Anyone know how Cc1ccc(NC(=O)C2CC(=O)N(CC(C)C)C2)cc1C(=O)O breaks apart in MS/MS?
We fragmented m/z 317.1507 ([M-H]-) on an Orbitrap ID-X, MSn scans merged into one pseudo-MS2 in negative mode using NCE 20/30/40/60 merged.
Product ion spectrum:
41.998  32% (CNO-), 95.038  2% (C5H5NO-), 98.025  10% (C4H4NO2-), 106.066  28% (C7H8N-), 109.017  15% (C5H3NO2-), 123.033  7% (C6H5NO2-), 126.092  4% (C7H12NO-), 154.087  7% (C8H12NO2-), 158.061  3% (C10H8NO-), 160.077  42% (C10H10NO-), 166.087  100% (C9H12NO2-), 188.072  23% (C11H10NO2-), 217.098  67% (C12H13N2O2-), 273.161  55% (C16H21N2O2-), 317.150  13% (C17H21N2O4-)
